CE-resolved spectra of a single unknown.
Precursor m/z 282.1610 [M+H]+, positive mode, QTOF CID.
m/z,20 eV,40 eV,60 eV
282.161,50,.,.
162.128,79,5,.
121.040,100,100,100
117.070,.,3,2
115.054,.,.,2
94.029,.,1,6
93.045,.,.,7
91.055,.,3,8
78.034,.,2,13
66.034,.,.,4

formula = C17H19N3O
smiles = c1ccccc1CC1CCN(C(=O)Nc2cccnc2)C1
